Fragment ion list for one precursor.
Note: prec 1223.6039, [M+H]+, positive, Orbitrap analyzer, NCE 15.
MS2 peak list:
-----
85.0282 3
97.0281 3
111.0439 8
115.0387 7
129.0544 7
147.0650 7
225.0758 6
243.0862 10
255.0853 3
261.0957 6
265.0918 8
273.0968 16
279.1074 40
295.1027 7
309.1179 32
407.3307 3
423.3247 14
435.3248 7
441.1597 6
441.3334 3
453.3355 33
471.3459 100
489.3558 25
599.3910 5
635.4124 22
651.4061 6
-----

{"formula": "C58H94O27", "smiles": "CC1OC(OC2C(OC(=O)C34CCC(C)(C)CC3C3=CCC5C6(C)CC(O)C(OC7OC(CO)C(O)C(O)C7O)C(C)(CO)C6CCC5(C)C3(C)CC4)OC(CO)C(O)C2O)C(O)C(OC2OCC(O)(CO)C2O)C1OC1OCC(O)C(O)C1O", "main_family": "Polygalaceae"}
